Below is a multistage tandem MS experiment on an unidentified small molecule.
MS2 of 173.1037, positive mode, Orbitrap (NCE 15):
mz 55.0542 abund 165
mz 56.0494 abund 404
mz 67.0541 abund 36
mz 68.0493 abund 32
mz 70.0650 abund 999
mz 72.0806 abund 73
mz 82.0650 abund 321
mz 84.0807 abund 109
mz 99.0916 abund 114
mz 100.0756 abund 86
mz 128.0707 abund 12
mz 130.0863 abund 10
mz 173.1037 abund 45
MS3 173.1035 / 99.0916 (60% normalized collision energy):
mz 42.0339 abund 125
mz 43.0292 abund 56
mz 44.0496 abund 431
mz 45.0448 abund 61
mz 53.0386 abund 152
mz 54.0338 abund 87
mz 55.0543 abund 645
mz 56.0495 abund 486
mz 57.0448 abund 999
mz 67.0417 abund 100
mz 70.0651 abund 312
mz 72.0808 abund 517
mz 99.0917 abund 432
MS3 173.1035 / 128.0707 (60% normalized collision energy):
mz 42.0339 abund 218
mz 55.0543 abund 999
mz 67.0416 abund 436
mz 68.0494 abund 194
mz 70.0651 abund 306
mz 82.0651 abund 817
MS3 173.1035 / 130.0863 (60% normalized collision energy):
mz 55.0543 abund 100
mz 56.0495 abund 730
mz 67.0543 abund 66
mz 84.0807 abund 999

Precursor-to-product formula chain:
C6H13N4O2+, minus H3N3 gives C6H10NO2+
C6H13N4O2+, minus HN3 gives C6H12NO2+
Q: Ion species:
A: [M+H]+
Q: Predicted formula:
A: C6H12N4O2
Q: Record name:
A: azidonorleucine
Q: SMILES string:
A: [N-]=[N+]=NCCCCC(N)C(=O)O
